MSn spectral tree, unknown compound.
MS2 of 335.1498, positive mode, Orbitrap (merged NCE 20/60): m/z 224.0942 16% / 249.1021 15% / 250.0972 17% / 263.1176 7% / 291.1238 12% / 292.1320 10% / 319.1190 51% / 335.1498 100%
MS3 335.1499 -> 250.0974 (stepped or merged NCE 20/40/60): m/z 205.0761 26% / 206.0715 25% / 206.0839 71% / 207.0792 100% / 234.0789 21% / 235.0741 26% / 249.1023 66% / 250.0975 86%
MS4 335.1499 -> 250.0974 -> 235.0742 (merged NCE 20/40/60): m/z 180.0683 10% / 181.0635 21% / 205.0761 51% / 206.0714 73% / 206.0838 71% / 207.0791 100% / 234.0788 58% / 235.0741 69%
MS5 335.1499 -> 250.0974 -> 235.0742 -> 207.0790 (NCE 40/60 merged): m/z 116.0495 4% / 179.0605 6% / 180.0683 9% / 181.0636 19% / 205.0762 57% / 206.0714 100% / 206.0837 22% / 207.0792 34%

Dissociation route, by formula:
C19H19N4O2+ -(C4H7NO)-> C15H12N3O+ -(CH3)-> C14H9N3O+ -(CO)-> C13H9N3+
What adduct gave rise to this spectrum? [M+H]+. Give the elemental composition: C19H18N4O2. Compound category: Organoheterocyclic compounds > Benzimidazoles > Phenylbenzimidazoles. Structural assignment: COc1ccc(-c2nc3ccc(C4=NNC(=O)CC4C)cc3[nH]2)cc1. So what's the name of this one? pimobendan.
